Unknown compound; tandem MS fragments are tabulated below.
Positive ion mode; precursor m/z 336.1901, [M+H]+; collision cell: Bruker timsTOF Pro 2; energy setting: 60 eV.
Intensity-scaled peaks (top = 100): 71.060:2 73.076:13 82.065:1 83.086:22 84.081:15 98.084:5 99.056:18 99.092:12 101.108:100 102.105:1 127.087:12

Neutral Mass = 335.1821
Precursor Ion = C15H25F3N3O2+
Fragments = 101.108 C5H13N2+; 99.056 C4H7N2O+; 83.086 C6H11+
Formula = C15H24F3N3O2
Rdbe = 4
Groups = amide; urea; trifluoromethyl
Name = 4-(2-cyclopentylacetyl)-N-(2,2,2-trifluoroethyl)-1,4-diazepane-1-carboxamide
Smiles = O=C(CC1CCCC1)N1CCCN(C(=O)NCC(F)(F)F)CC1
